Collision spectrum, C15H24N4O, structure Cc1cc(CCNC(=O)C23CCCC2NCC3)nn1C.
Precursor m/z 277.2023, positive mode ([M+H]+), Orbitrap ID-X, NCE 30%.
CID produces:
110.096[1000] C7H12N+|123.091[869] C7H11N2+|138.091[107] C8H12NO+|140.118[1000] C7H14N3+|155.117[33] C8H15N2O+|156.101[78]|161.096[36]|166.097[41] C8H12N3O+|259.191[82] C15H23N4+|260.175[42] C15H22N3O+|277.202[544] C15H25N4O+
